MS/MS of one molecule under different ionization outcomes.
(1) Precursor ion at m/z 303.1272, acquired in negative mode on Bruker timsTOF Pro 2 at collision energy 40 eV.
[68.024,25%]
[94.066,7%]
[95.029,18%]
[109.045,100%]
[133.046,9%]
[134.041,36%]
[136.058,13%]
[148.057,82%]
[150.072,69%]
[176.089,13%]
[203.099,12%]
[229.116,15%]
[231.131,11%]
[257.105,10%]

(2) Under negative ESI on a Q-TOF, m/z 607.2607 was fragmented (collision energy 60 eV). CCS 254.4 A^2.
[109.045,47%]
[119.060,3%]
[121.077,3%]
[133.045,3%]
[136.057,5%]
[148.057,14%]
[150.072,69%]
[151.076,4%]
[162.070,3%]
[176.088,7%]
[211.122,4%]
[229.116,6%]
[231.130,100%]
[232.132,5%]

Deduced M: 304.1345 from 303.1272 as [M-H]-, 304.1340 from 607.2607 as [2M-H]-.
FORMULA: C15H17FN4O2
FRAGMENTS: from the [2M-H]- precursor, 176.088 C11H11FN-; 150.072 C9H9FN-; 148.057 C9H7FN-; 121.077 C7H9N2-; 109.045 C7H6F-
NAME: 2-(4-fluorophenyl)-2-[3-(1H-1,2,3-triazol-1-yl)piperidin-1-yl]acetic acid
SMILES: O=C(O)C(c1ccc(F)cc1)N1CCCC(n2ccnn2)C1
